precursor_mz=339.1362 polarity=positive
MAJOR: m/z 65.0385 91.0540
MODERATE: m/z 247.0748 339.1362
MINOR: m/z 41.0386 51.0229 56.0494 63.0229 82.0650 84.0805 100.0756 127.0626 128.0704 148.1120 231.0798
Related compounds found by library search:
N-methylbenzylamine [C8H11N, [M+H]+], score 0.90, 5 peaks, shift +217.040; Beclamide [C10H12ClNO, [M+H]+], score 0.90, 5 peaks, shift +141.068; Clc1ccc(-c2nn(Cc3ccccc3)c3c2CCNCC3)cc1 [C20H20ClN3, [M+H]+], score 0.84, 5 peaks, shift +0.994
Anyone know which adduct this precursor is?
[M+H]+
Which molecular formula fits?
C16H22N2O4S
Which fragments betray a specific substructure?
91.0540 = benzyl/tropylium
Determine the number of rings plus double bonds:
7
Structure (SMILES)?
O=C(O)C1CCCN(S(=O)(=O)N(Cc2ccccc2)C2CC2)C1
Instrument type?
Orbitrap ID-X, MSn scans merged into one pseudo-MS2
Collision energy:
stepped or merged NCE 15/20/40/60
